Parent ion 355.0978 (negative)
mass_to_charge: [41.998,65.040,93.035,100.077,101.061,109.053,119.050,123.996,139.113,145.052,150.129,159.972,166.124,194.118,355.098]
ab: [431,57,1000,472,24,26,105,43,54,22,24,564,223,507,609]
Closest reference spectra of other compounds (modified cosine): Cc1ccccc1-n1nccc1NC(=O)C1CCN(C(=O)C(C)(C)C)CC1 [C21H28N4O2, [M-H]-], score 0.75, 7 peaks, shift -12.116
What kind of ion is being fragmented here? [M-H]-
Give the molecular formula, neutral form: C17H22Cl2N2O2
Determine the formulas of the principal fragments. 194.118 C11H16NO2-, 159.972 C6H4Cl2N-, 93.035 C6H5O-
Key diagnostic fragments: 41.998 = cyanate
Compound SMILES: C1CN(C(=O)C(C)(C)C)CCC1C(=O)Nc1ccc(Cl)c(Cl)c1
What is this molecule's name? N-(3,4-dichlorophenyl)-1-(2,2-dimethylpropanoyl)piperidine-4-carboxamide
MS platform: Orbitrap ID-X, MSn scans merged into one pseudo-MS2
Energy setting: merged NCE 20/40/45/60
